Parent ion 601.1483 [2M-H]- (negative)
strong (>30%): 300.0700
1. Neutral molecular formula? C16H15NO3S
2. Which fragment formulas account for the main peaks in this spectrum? 300.0700 C16H14NO3S-
3. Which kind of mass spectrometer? Bruker timsTOF Pro 2
4. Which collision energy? 20 eV
5. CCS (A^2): 233.4
